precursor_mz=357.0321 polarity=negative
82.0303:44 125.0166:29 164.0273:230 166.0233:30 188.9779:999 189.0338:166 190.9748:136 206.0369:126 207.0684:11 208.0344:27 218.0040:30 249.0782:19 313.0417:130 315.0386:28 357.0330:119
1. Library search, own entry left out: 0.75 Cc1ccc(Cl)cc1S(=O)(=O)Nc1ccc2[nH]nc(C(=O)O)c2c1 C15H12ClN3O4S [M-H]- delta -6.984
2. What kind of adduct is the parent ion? [M-H]-
3. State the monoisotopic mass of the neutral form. 358.0390
4. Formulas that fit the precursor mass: C14H15ClN2O5S (+1.0 ppm), C14H13Cl2FN4O2 (-1.6 ppm), C7H15ClF3N4O5P (-7.5 ppm); 164 CHNOPSFCl formulas within 10 ppm
5. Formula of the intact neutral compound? C14H15ClN2O5S
6. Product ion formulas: 313.0417 C13H14ClN2O3S-, 218.0040 C8H9ClNO2S-, 189.0338 C6H9N2O3S-, 188.9779 C7H6ClO2S-, 82.0303 C4H4NO-
7. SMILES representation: Cc1cc(CN(C)S(=O)(=O)c2cc(Cl)cc(C(=O)O)c2C)no1
8. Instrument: Bruker timsTOF Pro 2
9. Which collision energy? 20 eV
10. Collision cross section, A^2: 172.6
